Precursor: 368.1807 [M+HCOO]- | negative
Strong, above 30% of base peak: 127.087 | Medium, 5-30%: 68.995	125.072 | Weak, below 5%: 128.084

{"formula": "C14H24F3N3O2", "precursor_ion": "C15H25F3N3O4-", "fragments": "127.087 C6H11N2O-; 125.072 C6H9N2O-; 68.995 CF3-", "smiles": "CC(C)(C)CC(NC(=O)N1CCC(C(N)=O)CC1)C(F)(F)F", "instrument": "Bruker timsTOF Pro 2", "collision_energy": "60 eV", "ccs": "177.6"}
